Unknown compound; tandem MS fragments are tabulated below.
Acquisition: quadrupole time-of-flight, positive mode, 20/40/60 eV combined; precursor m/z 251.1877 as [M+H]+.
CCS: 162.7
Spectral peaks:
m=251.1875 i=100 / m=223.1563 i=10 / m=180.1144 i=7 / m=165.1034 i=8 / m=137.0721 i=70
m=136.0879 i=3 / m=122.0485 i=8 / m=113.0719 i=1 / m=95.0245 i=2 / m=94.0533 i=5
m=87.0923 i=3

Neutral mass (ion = [M+H]+): 251.1877 - 1.0073 = 250.1804 Da.
Note: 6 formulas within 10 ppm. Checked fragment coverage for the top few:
C10H23FN4O2 -0.3 ppm, 2%
C11H27N2O2P -2.4 ppm, 2%
C13H22N4O +4.2 ppm, 100%
C12H26O5 +9.6 ppm, 9%
m/z 137.0721 is explained by C13H22N4O as C7H9N2O+; no subformula of C12H26O5 matches it.
Record: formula C13H22N4O; mass accuracy +4.2 ppm; RDBE 5; chosen by fragment support.
Major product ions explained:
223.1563 C11H19N4O+, loss of ethylene (C2H4)
180.1144 C9H14N3O+, loss of C4H9N
165.1034 C9H13N2O+, loss of C4H10N2
137.0721 C7H9N2O+, loss of C6H14N2
122.0485 C6H6N2O+, loss of C7H17N2
Suggested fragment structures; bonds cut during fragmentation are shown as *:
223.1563 *n1nc(C(C)C)cc1C(=O)N1CCNCC1
180.1144 *N(*)C(=O)c1cc(C(C)C)nn1CC
165.1034 *C(=O)c1cc(C(C)C)nn1CC
137.0721 *C(=O)c1cc(C(C)C)nn1*
So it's CCn1nc(C(C)C)cc1C(=O)N1CCNCC1, which fits C13H22N4O.
Other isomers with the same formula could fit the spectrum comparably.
